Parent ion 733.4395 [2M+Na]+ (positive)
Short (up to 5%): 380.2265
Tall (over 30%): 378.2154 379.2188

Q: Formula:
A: C21H29N3O2
Q: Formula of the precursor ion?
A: C42H58N6NaO4+
Q: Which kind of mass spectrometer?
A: Bruker timsTOF Pro 2
Q: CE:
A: stepped 20/40/60 eV
Q: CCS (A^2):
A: 266.1
